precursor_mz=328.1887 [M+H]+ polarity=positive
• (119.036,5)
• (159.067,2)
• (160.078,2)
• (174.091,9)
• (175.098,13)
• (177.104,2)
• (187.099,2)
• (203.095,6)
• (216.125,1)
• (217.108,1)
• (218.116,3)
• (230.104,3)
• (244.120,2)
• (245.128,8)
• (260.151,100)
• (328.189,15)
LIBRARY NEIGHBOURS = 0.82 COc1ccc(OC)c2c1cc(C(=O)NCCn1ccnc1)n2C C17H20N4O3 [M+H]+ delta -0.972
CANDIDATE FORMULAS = C16H21N7O (+2.0 ppm), C12H29N3O5S (-4.2 ppm), C14H31FNO2PS (+5.2 ppm), C18H30ClNS (+8.2 ppm), C17H26FNO4 (-9.7 ppm); 31 CHNOPSFCl formulas within 10 ppm
FORMULA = C16H21N7O
FRAGMENTS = 260.151 C13H18N5O+; 245.128 C12H15N5O+; 203.095 C10H11N4O+; 175.098 C9H11N4+; 119.036 C5H3N4+
SMILES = CN(CCn1cccn1)C(=O)c1cc(C(C)(C)C)n2ncnc2n1
INSTRUMENT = Bruker timsTOF Pro 2
COLLISION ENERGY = stepped 20/40/60 eV
CCS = 178.4
